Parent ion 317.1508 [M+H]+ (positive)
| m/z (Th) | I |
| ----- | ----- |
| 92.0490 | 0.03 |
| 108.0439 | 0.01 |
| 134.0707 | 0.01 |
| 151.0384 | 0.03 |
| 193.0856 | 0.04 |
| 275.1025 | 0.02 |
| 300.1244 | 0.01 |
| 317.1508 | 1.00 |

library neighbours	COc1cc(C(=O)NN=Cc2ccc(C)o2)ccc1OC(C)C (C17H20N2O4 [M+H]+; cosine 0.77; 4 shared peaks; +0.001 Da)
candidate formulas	C14H21FN2O5 (+0.2 ppm), C18H16N6 (-0.4 ppm), C10H20N8O2S (+1.7 ppm); 25 CHNOPSFCl formulas within 5 ppm
formula	C18H16N6
rdbe	14
smiles	c1ncccc1CNc1ncnc2c1cnn2-c1cccc(C)c1
instrument	Orbitrap ID-X
collision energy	NCE 20
